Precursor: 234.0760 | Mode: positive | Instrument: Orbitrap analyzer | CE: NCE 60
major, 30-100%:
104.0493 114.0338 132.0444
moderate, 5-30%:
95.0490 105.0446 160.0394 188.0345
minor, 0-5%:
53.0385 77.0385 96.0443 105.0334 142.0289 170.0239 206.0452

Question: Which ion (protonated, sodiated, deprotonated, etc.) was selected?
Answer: [M+H]+
Question: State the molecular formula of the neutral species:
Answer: C12H11NO4
Question: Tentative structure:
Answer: CCOC(=O)C1C(=O)C(=O)Nc2ccccc21
